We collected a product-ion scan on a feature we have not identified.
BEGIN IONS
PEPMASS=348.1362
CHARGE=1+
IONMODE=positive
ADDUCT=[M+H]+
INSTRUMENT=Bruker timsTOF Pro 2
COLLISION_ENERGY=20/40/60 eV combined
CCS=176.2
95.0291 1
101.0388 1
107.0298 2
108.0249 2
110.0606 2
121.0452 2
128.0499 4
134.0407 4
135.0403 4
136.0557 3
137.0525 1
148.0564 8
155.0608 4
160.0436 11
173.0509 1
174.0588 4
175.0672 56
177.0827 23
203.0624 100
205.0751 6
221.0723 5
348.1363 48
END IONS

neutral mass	347.1281
precursor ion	C17H19FN3O4+
fragments	203.0624 C11H8FN2O+, 177.0827 C10H10FN2+, 175.0672 C10H8FN2+, 174.0588 C10H7FN2+, 160.0436 C9H5FN2+
formula	C17H18FN3O4
rdbe	10
groups	carboxylic acid, amide, benzene ring, morpholine, aryl fluoride
name	2-[4-(7-fluoro-2,3-dimethylquinoxaline-5-carbonyl)morpholin-2-yl]acetic acid
smiles	Cc1nc2cc(F)cc(C(=O)N3CCOC(CC(=O)O)C3)c2nc1C
